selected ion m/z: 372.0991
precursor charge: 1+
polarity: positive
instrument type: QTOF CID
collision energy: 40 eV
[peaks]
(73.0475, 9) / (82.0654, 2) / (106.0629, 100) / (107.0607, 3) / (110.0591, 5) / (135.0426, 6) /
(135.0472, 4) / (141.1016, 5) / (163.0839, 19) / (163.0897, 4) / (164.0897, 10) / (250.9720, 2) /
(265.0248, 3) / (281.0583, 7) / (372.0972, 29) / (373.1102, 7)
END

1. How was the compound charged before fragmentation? [M+Na]+
2. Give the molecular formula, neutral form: C16H19N3O4S
3. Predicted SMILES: CNC(=O)C1CCCCN1S(=O)(=O)c1ccccc1-c1ccno1
